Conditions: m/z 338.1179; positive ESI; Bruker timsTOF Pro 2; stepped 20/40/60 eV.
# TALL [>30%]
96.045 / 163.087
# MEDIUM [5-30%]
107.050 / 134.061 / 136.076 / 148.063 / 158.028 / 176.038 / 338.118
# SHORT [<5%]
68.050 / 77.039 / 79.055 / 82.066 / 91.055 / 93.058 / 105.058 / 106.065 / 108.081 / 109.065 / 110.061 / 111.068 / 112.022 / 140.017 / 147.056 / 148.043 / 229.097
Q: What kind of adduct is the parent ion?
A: [M+H]+
Q: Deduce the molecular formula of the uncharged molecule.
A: C15H19N3O4S
Q: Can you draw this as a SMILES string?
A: c1(-c2ccc(C)cc2OC)noc(CC2CNCCS2(=O)=O)n1
Q: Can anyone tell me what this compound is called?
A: 2-{[3-(2-methoxy-4-methylphenyl)-1,2,4-oxadiazol-5-yl]methyl}-1lambda6-thiomorpholine-1,1-dione
